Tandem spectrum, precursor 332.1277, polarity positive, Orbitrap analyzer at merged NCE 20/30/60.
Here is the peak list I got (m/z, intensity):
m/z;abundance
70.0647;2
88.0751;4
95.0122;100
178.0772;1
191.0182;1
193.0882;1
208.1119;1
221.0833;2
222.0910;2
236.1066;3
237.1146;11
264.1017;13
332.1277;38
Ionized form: [M+H-H2O]+. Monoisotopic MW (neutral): 349.1314. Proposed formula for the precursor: C21H18NO3+. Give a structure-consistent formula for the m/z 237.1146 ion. C16H15NO+. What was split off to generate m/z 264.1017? C4H4O. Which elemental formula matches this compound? C21H19NO4. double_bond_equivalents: 13. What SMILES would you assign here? O=C(Nc1cccc(OC(C)C(=O)c2ccc(C)cc2)c1)c1ccco1.
